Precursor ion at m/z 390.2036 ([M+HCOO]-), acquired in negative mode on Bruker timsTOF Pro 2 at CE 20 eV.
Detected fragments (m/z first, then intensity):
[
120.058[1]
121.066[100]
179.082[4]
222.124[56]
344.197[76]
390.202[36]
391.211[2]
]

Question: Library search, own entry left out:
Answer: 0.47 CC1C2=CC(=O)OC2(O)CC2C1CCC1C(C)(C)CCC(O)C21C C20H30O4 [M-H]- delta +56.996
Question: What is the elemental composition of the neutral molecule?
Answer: C19H27N3O3
Question: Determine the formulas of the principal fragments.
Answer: 344.197 C19H26N3O3-; 222.124 C11H16N3O2-; 179.082 C9H11N2O2-; 121.066 C8H9O-
Question: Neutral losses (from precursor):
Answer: CH2O2 (formic acid from the adduct) to 344.197
Question: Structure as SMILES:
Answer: Cc1cc(C)cc(OCCNC(=O)NC2CCC(=O)NC23CCC3)c1
